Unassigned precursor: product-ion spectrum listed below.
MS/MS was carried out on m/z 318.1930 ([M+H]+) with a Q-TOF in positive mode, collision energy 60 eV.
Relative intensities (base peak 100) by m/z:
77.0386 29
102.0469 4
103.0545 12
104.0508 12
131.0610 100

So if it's [M+H]+, the molecule itself is 318.1930 - 1.0073 = 317.1857 Da.
Filtering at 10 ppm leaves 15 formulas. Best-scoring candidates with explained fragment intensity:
C16H23N5O2 +1.7 ppm, 100%
C13H24FN5O3 -1.9 ppm, 29%
C14H22F3N5 +9.4 ppm, 36%
C11H21F2N9 -9.7 ppm, 36%
Most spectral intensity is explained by C16H23N5O2; it sits at +1.7 ppm with RDBE 8.
Sub-formulas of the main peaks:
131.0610 C8H7N2+, loss of C8H17N3O2
77.0386 C6H5+, loss of C10H19N5O2; phenyl
The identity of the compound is CN(CC(N)=O)CC1CN(Cc2ccc3cn[nH]c3c2)CCO1, formula C16H23N5O2.
